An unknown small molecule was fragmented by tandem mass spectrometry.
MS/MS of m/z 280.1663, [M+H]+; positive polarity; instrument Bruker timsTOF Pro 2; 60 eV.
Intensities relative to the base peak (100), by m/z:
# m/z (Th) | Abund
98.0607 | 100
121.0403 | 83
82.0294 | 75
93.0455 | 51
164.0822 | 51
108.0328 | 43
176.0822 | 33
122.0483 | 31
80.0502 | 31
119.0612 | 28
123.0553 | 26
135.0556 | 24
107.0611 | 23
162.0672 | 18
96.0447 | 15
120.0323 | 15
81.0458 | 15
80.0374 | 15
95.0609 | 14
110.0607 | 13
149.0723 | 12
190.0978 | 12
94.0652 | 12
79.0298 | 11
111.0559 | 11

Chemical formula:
C14H21N3O3
What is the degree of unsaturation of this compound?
6
Molecular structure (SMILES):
COc1cc(N2CCOC3(CCC3)C2)nc(COC)n1
